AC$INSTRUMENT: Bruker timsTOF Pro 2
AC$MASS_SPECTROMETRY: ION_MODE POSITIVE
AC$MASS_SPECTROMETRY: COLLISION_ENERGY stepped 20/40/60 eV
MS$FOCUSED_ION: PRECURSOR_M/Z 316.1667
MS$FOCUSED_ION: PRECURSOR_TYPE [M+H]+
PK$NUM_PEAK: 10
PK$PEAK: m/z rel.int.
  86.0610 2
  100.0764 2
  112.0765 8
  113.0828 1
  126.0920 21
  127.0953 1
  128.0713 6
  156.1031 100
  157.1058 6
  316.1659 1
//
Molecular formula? C17H21N3O3
Structure, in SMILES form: Cc1ccc(-c2noc(CN3CCOC4COCCC43)n2)cc1
Substance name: rac-5-{[(4aR,8aR)-octahydropyrano[3,4-b][1,4]oxazin-1-yl]methyl}-3-(4-methylphenyl)-1,2,4-oxadiazole
